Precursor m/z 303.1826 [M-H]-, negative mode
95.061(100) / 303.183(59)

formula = C16H24N4O2
smiles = CCc1cc(=O)n(CC(=O)NCCC2=CCCCC2)c(N)n1
instrument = Orbitrap ID-X
collision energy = NCE 20/45/60 merged
